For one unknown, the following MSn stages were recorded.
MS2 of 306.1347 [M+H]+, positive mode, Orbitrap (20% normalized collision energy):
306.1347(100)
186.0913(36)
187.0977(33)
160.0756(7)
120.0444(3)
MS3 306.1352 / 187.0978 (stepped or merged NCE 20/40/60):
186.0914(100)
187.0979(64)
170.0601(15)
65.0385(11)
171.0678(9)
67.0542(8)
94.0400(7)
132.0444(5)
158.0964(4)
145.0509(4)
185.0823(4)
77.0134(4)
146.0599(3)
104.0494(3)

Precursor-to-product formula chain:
C17H16N5O+, minus C7H5NO gives C10H11N4+
Formula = C17H15N5O
Smiles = N#Cc1nccnc1N1CCCC(c2nc3ccccc3o2)C1
Name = 3-[3-(1,3-Benzoxazol-2-yl)piperidin-1-yl]pyrazine-2-carbonitrile
